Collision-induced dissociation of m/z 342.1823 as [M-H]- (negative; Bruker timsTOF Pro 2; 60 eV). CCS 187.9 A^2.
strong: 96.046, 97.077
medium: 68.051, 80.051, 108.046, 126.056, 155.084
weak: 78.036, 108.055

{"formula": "C19H25N3O3", "smiles": "O=C1COC2(CCN(C(=O)NCC3CC(c4ccccc4)C3)CC2)N1"}
